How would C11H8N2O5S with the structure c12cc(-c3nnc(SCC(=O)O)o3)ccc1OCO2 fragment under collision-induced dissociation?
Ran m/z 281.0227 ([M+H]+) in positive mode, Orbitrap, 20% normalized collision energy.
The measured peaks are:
MAJOR [over 30%] at m/z 149.023	179.003	203.045	281.022.
MODERATE [5 to 30%] at m/z 147.031	147.044	148.039	189.029	208.006	235.017	238.017	263.012.
MINOR [up to 5%] at m/z 191.045	192.011.
